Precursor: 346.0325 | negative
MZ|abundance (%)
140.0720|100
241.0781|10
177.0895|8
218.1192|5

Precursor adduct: [M-H]-
Computed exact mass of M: 347.0394
State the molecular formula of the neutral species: C14H15ClFNO4S
Precursor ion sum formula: C14H14ClFNO4S-
Major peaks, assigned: 140.0720 C7H10NO2-
Lost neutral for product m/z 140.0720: C7H4ClFO2S
Elucidated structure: O=C(O)C1CC2CCC1N2S(=O)(=O)Cc1c(F)cccc1Cl
MS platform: Bruker timsTOF Pro 2
Which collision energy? 40 eV
Collision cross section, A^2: 176.1
